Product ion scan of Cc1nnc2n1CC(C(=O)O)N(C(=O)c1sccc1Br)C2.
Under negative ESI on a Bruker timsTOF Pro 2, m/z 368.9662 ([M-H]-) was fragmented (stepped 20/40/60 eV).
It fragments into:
78.918 32 "Br-", 160.907 100 "C4H2BrS-", 163.062 10 "C7H7N4O-", 229.928 62 "C7H5BrNOS-", 324.976 5 "C11H10BrN4OS-"
